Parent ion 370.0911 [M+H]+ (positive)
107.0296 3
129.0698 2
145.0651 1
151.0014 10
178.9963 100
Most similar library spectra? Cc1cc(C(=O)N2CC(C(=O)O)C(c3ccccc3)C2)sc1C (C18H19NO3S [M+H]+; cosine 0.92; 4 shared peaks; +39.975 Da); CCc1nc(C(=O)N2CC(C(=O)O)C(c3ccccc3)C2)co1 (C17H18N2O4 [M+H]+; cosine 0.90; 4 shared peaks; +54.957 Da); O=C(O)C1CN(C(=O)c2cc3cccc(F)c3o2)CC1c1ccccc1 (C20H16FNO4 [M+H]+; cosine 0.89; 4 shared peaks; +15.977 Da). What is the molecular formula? C20H16FNO3S. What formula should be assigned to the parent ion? C20H17FNO3S+. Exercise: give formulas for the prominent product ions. 178.9963 C9H4FOS+, 151.0014 C8H4FS+. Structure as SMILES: O=C(O)C1CN(C(=O)c2cc3cc(F)ccc3s2)CC1c1ccccc1. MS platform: Bruker timsTOF Pro 2. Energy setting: 40 eV. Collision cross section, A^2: 187.1.
